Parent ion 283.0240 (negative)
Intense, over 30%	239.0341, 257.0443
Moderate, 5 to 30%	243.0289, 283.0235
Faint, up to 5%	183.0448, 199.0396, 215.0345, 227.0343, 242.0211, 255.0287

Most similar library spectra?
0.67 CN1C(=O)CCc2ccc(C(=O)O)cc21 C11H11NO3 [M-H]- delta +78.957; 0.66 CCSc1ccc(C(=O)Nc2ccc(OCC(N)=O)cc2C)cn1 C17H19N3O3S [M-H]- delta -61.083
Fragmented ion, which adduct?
[M-H]-
Determine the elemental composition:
C15H8O6
Ion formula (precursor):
C15H7O6-
Which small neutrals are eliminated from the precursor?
CO2 (carbon dioxide) to 239.0341
Metabolite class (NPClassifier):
Polyketides / Polycyclic aromatic polyketides / Anthraquinones and anthrones
Name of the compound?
Rhein
Q: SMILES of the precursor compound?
c1c(C(=O)O)cc2c(c1O)C(=O)c1c(O)cccc1C2=O
MS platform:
Orbitrap ID-X
Which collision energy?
NCE 20
